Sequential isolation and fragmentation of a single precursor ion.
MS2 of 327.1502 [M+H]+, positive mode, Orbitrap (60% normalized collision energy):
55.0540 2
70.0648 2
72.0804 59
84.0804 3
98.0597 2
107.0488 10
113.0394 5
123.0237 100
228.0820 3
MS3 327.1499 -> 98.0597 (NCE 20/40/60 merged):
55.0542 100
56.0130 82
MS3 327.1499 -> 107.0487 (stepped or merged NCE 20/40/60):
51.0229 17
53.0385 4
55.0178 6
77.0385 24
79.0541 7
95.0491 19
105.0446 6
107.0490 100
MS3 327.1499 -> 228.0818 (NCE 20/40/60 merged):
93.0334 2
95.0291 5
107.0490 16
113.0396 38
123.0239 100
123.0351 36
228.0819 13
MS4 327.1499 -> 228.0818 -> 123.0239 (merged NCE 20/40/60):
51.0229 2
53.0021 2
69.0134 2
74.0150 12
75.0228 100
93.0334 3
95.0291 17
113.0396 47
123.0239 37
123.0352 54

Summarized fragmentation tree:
C19H20FN2O2+ -(C14H12FNO)-> C5H8NO+
C19H20FN2O2+ -(C12H13FN2O)-> C7H7O+
C19H20FN2O2+ -(C5H9NO)-> C14H11FNO+ -(C7H7N)-> C7H4FO+
{"formula": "C19H19FN2O2", "smiles": "O=C(Nc1ccc(CC(=O)N2CCCC2)cc1)c1cccc(F)c1"}
